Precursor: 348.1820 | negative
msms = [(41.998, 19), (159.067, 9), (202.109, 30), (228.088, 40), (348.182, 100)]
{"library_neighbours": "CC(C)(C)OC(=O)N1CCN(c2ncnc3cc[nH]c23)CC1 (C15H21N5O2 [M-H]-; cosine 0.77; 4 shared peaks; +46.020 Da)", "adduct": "[M-H]-", "candidate_formulas": "C12H24F5N5O (-2.4 ppm), C20H23N5O (-2.8 ppm), C14H28ClN5O3 (+3.5 ppm), C13H28N5O4P (+4.0 ppm); 16 CHNOPSFCl formulas within 5 ppm", "formula": "C20H23N5O", "fragments": "228.088 C11H10N5O-; 202.109 C10H12N5-; 159.067 C8H7N4-; 41.998 CNO-", "diagnostic_ions": "41.998 = cyanate", "smiles": "CCC(C(=O)NCCNc1ccc(-n2cccc2)nn1)c1ccccc1", "instrument": "Orbitrap ID-X", "collision_energy": "NCE 20%"}
